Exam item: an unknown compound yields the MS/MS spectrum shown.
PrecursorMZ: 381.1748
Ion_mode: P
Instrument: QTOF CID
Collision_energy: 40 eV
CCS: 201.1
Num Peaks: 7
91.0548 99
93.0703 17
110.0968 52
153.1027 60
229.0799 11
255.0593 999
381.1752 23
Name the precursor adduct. [M+H]+. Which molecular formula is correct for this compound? C21H24N4OS. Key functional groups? amide, secondary amine, benzene ring, pyrrolidine, thiophene, pyrazole. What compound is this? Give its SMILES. Cc1nn(Cc2ccccc2)c2sc(C(=O)NC3CC4CNC(C4)C3)cc12. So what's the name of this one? N-{6-azabicyclo[3.2.1]octan-3-yl}-1-benzyl-3-methyl-1H-thieno[2,3-c]pyrazole-5-carboxamide.
